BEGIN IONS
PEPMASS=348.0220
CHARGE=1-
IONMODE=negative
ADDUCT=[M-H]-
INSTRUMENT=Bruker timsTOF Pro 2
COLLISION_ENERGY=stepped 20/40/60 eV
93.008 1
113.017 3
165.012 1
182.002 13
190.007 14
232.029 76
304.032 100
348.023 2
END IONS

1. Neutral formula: C15H12ClN3O3S
2. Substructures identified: amide, phenol, benzene ring, thiazole, pyrimidine, aryl chloride
3. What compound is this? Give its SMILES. Cc1cn2c(=O)c(C(=O)Nc3cc(Cl)cc(C)c3O)cnc2s1
4. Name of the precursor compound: N-(5-chloro-2-hydroxy-3-methylphenyl)-2-methyl-5-oxo-5H-[1,3]thiazolo[3,2-a]pyrimidine-6-carboxamide
